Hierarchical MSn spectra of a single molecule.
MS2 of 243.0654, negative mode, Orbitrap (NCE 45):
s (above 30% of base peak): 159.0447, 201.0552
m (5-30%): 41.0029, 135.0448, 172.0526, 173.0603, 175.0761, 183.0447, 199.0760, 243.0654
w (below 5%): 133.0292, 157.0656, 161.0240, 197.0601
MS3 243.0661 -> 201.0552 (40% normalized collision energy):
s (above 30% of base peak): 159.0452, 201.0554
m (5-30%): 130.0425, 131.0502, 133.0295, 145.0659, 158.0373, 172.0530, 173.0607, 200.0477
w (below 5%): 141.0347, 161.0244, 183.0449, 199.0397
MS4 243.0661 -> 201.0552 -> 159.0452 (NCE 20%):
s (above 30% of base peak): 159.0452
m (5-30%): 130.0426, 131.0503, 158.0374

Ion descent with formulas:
C14H11O4- -(C2H2O)-> C12H9O3- -(C2H2O)-> C10H7O2-
{"adduct": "[M-H]-", "formula": "C14H12O4", "class": "Phenylpropanoids and polyketides > Stilbenes", "np_class": "Shikimates and Phenylpropanoids; Stilbenoids; Monomeric stilbenes", "smiles": "Oc1cc(O)cc(C=Cc2ccc(O)c(O)c2)c1", "name": "piceatannol"}
